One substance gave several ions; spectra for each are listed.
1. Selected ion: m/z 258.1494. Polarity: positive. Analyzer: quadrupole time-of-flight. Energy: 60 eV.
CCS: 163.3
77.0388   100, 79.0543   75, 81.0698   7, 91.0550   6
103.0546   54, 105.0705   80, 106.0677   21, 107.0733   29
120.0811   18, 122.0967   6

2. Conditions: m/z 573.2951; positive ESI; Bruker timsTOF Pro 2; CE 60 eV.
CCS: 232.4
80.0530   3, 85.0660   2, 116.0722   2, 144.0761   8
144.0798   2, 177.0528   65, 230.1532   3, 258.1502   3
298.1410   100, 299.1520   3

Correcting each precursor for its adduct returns 275.1527 from 258.1494 as [M+H-H2O]+, 275.1529 from 573.2951 as [2M+Na]+.
FORMULA	C16H21NO3
FRAGMENTS	from the [M+H-H2O]+ precursor, 107.0733 C7H9N+; 105.0705 C8H9+; 103.0546 C8H7+; 79.0543 C6H7+; 77.0388 C6H5+
NAME	1-{[(2,3-dimethylphenyl)carbamoyl]methyl}cyclopentane-1-carboxylic acid
SMILES	Cc1cccc(NC(=O)CC2(C(=O)O)CCCC2)c1C
